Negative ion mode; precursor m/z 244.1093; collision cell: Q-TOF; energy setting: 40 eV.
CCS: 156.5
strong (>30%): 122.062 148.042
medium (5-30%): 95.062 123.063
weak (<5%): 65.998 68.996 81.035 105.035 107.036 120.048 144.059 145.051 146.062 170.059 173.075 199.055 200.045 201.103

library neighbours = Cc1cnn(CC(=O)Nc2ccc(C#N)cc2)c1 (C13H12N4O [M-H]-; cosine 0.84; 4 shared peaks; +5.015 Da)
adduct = [M-H]-
formula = C13H15N3O2
precursor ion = C13H14N3O2-
fragments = 148.042 C8H6NO2-; 122.062 C7H8NO-; 105.035 C7H5O-; 95.062 C5H7N2-
smiles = c1cc(NC(=O)c2cnn(CC)c2)cc(O)c1C
